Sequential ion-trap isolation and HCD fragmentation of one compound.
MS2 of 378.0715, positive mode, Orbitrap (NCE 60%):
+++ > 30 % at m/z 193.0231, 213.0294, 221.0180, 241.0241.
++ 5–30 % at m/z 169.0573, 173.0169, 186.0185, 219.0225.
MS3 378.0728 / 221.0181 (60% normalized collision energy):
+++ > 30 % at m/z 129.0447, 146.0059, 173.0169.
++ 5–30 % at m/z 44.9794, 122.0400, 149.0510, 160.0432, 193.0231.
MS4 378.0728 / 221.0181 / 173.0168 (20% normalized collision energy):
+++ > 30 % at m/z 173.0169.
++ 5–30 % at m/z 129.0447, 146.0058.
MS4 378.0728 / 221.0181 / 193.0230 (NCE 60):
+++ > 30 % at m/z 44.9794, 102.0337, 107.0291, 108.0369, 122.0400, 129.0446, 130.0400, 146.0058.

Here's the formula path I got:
C17H14F2N3O3S+, minus C7H8FNO2 gives C10H6FN2OS+, minus CHFO gives C9H5N2S+
C17H14F2N3O3S+, minus C7H8FNO2 gives C10H6FN2OS+, minus CO gives C9H6FN2S+
1. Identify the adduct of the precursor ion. [M+H]+
2. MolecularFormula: C17H13F2N3O3S
3. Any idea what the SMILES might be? Cc1cc(C(F)F)nc2sc(C(=O)Nc3ccc4c(c3)OCO4)c(N)c12
